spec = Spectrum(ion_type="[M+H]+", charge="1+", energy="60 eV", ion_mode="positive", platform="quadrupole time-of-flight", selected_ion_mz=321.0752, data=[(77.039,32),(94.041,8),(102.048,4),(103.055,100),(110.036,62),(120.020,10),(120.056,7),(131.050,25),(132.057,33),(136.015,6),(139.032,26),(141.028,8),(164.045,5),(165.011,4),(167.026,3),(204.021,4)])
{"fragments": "139.032 C8H8Cl+; 131.050 C9H7O+; 120.056 C6H6N3+; 120.020 C5H2N3O+; 110.036 C4H4N3O+; 103.055 C8H7+; 94.041 C4H4N3+; 77.039 C6H5+", "formula": "C14H13ClN4O3", "smiles": "C(=O)(Nc1cn[nH]c1C(N)=O)C1COc2ccc(Cl)cc2C1", "name": "4-(6-chloro-3,4-dihydro-2H-1-benzopyran-3-amido)-1H-pyrazole-5-carboxamide"}
